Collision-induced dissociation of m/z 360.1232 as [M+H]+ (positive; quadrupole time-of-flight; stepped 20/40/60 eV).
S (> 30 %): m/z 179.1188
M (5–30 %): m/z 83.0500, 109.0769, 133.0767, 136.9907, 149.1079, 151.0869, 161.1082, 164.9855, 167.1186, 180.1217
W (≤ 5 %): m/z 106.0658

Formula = C17H18ClN5O2
Rdbe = 11
Groups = amide, nitrile, pyridine, pyrazole, aryl chloride
Smiles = CCn1cc(C2OCCC2CNC(=O)c2ncc(C#N)cc2Cl)cn1
